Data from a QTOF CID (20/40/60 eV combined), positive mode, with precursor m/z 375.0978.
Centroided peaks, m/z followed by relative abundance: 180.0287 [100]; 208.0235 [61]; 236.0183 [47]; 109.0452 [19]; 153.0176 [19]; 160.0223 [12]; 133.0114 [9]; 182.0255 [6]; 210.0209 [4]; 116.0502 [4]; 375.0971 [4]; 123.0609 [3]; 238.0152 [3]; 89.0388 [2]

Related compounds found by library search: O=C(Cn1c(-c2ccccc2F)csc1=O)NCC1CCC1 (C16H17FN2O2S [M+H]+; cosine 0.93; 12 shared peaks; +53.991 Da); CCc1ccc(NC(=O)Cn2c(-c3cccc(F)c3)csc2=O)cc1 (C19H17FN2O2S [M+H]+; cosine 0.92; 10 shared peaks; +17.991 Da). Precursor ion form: [M+H]+. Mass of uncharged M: 374.0901. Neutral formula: C19H16F2N2O2S. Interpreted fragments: 236.0183 C11H7FNO2S+; 109.0452 C7H6F+. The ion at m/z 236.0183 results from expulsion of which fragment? C8H10FN. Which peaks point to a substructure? 109.0452 = fluorobenzyl. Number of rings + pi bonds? 12. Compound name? 2-[4-(2-fluorophenyl)-2-oxo-2,3-dihydro-1,3-thiazol-3-yl]-N-[2-(4-fluorophenyl)ethyl]acetamide. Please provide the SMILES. O=C(Cn1c(-c2ccccc2F)csc1=O)NCCc1ccc(F)cc1.
